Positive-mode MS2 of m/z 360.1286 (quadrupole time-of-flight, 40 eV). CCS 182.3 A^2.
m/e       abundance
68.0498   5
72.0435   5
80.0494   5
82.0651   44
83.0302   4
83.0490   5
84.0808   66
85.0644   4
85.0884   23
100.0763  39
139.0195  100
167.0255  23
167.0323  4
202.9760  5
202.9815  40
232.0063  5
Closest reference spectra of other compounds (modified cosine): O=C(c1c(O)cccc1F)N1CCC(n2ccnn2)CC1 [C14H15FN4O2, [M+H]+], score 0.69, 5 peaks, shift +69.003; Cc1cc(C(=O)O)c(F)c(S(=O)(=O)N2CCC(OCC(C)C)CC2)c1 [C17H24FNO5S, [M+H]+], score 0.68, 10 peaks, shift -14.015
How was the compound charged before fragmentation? [M+H]+
Neutral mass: 359.1203
State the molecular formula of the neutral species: C16H22FNO5S
Determine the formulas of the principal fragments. 100.0763 C5H10NO+, 85.0884 C5H11N+, 84.0808 C5H10N+, 83.0490 C5H7O+, 82.0651 C5H8N+, 80.0494 C5H6N+, 68.0498 C4H6N+
How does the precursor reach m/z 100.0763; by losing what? C11H13FO4S
What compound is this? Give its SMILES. CC(C)COC1CCN(S(=O)(=O)c2ccc(C(=O)O)c(F)c2)CC1
So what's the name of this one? 2-fluoro-4-{[4-(2-methylpropoxy)piperidin-1-yl]sulfonyl}benzoic acid
